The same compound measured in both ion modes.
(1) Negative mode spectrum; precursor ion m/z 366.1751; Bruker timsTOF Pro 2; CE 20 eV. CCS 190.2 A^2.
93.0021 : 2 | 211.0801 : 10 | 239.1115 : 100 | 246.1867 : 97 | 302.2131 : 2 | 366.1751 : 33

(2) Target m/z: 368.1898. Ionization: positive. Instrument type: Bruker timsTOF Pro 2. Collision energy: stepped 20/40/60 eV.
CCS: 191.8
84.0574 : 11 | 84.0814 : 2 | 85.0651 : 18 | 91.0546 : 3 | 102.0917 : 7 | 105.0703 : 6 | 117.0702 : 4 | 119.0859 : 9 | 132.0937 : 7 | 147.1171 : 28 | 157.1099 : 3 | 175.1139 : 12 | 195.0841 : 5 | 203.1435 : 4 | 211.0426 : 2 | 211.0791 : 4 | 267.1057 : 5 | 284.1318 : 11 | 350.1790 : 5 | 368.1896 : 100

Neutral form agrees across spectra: 367.1824 from 366.1751 as [M-H]-; 367.1825 from 368.1898 as [M+H]+.
Candidate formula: C19H29NO4S. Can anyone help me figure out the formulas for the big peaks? from the [M+H]+ precursor, 284.1318 C14H22NO3S+, 147.1171 C11H15+, 102.0917 C5H12NO+, 85.0651 C5H9O+, 84.0574 C5H8O+. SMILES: Cc1ccc(C(C)(C)C)cc1S(=O)(=O)C(C)C(=O)NCC1CCCO1.
